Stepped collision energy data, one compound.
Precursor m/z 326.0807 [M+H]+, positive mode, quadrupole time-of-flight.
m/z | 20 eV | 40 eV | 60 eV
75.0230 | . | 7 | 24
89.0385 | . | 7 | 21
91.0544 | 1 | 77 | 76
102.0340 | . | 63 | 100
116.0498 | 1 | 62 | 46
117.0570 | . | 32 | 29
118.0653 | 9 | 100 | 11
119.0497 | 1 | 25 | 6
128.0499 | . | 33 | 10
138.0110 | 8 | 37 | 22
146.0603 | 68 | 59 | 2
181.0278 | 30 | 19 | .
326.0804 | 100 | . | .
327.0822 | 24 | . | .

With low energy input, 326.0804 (C16H13ClN5O+) is the prominent product ion; with high energy input, 102.0340 (C7H4N+) is.
Fragmentation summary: 181.0278 C7H6ClN4+; 146.0603 C9H8NO+; 128.0499 C9H6N+; 119.0497 C8H7O+; 118.0653 C8H8N+; 117.0570 C8H7N+; 116.0498 C8H6N+; 102.0340 C7H4N+
Molecular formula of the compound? C16H12ClN5O
Molecular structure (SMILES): N#Cc1cccc(OCCn2nnc(-c3ccc(Cl)cc3)n2)c1
